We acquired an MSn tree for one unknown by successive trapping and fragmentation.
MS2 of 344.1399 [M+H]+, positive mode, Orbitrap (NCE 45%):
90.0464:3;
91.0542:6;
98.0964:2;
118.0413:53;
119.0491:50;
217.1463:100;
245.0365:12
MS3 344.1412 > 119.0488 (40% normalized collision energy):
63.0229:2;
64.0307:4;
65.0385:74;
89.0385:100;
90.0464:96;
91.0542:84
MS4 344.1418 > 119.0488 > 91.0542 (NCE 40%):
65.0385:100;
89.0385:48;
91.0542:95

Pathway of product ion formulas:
C20H23ClNO2+ -(C12H16ClNO)-> C8H7O+ -(CO)-> C7H7+
1. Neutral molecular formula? C20H22ClNO2
2. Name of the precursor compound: 2-chlorophenyl 3-[(2-methyl-1-piperidinyl)carbonyl]benzyl ether
3. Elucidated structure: C(=O)(c1cccc(COc2ccccc2Cl)c1)N1CCCCC1C
